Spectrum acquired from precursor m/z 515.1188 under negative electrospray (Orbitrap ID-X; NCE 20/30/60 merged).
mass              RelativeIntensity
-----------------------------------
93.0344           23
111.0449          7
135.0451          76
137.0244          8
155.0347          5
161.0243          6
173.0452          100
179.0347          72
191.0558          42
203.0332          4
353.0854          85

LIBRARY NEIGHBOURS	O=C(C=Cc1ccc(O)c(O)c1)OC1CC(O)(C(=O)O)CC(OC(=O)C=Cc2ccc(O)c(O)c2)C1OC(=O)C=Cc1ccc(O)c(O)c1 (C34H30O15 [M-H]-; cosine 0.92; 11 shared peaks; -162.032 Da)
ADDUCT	[M-H]-
NEUTRAL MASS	516.1268
FORMULA	C25H24O12
FRAGMENTS	191.0558 C7H11O6-; 179.0347 C9H7O4-; 173.0452 C7H9O5-; 135.0451 C8H7O2-; 93.0344 C6H5O-
DIAGNOSTIC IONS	191.0558 = quinate; 179.0347 = caffeate
NP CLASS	Shikimates and Phenylpropanoids; Phenylpropanoids (C6-C3); Cinnamic acids and derivatives
GROUPS	carboxylic acid; ester; phenol; alcohol; benzene ring
SMILES	c1cc(C=CC(=O)OC2C(O)CC(O)(C(=O)O)CC2OC(=O)C=Cc2ccc(O)c(O)c2)cc(O)c1O
REPORTED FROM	Ipomoea batatas, Cynara cardunculus, Coffea canephora and others
